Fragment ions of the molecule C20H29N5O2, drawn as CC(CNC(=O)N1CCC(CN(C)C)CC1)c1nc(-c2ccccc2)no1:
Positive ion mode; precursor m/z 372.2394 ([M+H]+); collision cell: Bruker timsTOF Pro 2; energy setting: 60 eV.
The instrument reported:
mz,intensity
77.0390,5
79.0545,5
81.0703,5
84.0452,3
96.0815,7
98.0971,100
119.0608,9
124.0765,4
145.0405,10
169.1346,3
